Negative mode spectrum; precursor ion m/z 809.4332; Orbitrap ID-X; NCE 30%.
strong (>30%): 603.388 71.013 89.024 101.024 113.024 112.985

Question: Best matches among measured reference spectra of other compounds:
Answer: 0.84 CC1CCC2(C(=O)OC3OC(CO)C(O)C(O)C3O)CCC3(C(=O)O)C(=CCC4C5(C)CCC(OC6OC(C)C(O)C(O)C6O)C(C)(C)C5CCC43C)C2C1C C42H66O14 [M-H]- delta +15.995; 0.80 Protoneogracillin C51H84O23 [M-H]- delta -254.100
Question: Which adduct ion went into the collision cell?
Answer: [M-H]-
Question: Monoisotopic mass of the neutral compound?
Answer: 810.4402
Question: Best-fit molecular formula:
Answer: C42H66O15
Question: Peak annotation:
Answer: 603.388 C35H55O8-; 113.024 C5H5O3-; 101.024 C4H5O3-; 89.024 C3H5O3-; 71.013 C3H3O2-
Question: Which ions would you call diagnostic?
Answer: 113.024 = hexuronic-acid or hexose ring fragment
Question: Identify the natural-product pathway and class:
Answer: Terpenoids > Triterpenoids > Ursane and Taraxastane triterpenoids
Question: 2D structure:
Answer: CC1CCC2(C(=O)OC3OC(CO)C(O)C(O)C3O)CCC3(C(=O)O)C(=CCC4C5(C)CCC(OC6OC(CO)C(O)C(O)C6O)C(C)(C)C5CCC43C)C2C1C
Question: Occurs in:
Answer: Tetraena coccinea, Tetraena gaetula and 3 more
